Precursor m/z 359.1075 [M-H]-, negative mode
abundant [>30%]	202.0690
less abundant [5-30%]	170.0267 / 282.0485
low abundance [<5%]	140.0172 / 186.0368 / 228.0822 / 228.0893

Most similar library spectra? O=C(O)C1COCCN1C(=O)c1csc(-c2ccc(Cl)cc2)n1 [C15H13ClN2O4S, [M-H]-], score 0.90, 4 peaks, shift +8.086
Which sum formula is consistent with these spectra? C18H20N2O4S
Predicted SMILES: CC(C)c1ccc(-c2nc(C(=O)N3CCOCC3C(=O)O)cs2)cc1
Instrument: Bruker timsTOF Pro 2
Which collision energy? 60 eV
CCS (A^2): 257.2
